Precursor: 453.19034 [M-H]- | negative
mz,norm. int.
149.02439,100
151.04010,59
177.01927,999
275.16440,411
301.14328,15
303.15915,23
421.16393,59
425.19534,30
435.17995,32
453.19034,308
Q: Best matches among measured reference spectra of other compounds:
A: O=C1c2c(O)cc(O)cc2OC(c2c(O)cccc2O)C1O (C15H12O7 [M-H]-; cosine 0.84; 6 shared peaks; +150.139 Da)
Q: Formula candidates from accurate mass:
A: C18H34N2O9S (-1.9 ppm), C26H30O7 (-3.4 ppm), C18H30F3N4O4P (+4.3 ppm); 100 CHNOPSFCl formulas within 5 ppm
Q: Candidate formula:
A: C26H30O7
Q: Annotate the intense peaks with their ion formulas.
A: 421.16393 C25H25O6-, 275.16440 C17H23O3-, 177.01927 C9H5O4-, 151.04010 C8H7O3-, 149.02439 C8H5O3-
Q: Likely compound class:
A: Flavonoids / Flavans
Q: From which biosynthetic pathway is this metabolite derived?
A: Shikimates and Phenylpropanoids; Flavonoids; Dihydroflavonols
Q: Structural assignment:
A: c1cc(C2Oc3c(CC(CC=C(C)C)C(=C)C)c(O)cc(OC)c3C(=O)C2O)c(O)cc1O
Q: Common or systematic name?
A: Kushenol I
Q: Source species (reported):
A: Sophora flavescens, Megaselia flavescens, Gentiana straminea, Gentiana macrophylla
Q: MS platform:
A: Orbitrap ID-X
Q: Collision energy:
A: NCE 20%
